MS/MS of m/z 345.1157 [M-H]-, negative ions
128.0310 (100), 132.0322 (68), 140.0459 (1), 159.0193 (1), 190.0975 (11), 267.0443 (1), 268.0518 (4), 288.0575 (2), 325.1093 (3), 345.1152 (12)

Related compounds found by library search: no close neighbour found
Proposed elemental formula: C17H16F2N4O2
Write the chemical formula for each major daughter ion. 190.0975 C10H12N3O-, 132.0322 C7H4N2O-, 128.0310 C6H4F2N-
Interpret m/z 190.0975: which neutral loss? C7H3F2NO
Assigned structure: CN(C)Cc1noc2ccc(NC(=O)Nc3c(F)cccc3F)cc12
MS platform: Orbitrap ID-X
Which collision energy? NCE 15%
